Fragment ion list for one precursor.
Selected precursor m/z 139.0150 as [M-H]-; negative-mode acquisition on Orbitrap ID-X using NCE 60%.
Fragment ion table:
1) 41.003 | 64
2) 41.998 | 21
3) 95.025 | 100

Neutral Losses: CO2 (carbon dioxide) to 95.025
Formula: C5H4N2O3
Smiles: O=C(O)c1cnc[nH]c1=O
Name: 4-Hydroxypyrimidine-5-carboxylic acid
